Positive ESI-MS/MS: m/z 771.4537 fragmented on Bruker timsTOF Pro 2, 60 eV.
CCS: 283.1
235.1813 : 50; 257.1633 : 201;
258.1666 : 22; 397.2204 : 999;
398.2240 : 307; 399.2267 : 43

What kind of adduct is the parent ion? [2M+Na]+. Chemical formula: C20H30N4O3. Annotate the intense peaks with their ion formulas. 397.2204 C20H30N4NaO3+; 257.1633 C14H22N2NaO+; 235.1813 C14H23N2O+. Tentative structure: CCc1nc(CN(C(C)=O)C2CCN(C(=O)CC3CC4CCC3C4)C2)no1.
